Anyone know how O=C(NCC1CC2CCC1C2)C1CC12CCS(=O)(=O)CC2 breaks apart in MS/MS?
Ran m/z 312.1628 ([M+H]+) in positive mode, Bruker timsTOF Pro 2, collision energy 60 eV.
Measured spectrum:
Ion at 151.021, int. 22
Ion at 109.102, int. 308 [C8H13+]
Ion at 107.087, int. 21 [C8H11+]
Ion at 93.071, int. 659 [C7H9+]
Ion at 91.055, int. 999 [C7H7+]
Ion at 81.071, int. 98 [C6H9+]
Ion at 79.056, int. 55 [C6H7+]
Ion at 77.040, int. 979 [C6H5+]
Ion at 67.056, int. 40 [C5H7+]
